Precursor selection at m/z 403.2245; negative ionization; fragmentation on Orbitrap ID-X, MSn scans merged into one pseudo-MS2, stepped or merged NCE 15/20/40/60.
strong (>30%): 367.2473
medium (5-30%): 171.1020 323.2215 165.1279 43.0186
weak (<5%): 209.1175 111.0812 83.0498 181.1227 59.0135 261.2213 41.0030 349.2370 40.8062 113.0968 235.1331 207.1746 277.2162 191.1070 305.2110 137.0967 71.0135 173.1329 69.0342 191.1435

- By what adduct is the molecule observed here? [M+Cl]-
- What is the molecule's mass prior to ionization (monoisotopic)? 368.2563
- Which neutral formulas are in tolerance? C15H37N4O4P (-0.4 ppm), C21H36O5 (-3.2 ppm), C17H32F4N4 (-3.3 ppm), C19H35F3O3 (+3.4 ppm), C17H32N6O3 (+4.1 ppm); 12 CHNOPSFCl formulas within 5 ppm
- Suggest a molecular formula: C21H36O5
- Interpreted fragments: 367.2473 C21H35O5-; 323.2215 C19H31O4-; 209.1175 C12H17O3-; 171.1020 C9H15O3-; 165.1279 C11H17O-; 111.0812 C7H11O-; 83.0498 C5H7O-; 43.0186 C2H3O-
- To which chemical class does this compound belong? Fatty Acyls / Eicosanoids
- Give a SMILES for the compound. CCCCCC(C)(O)C=CC1C(O)CC(O)C1CC=CCCCC(=O)O
- Assigned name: Carboprost
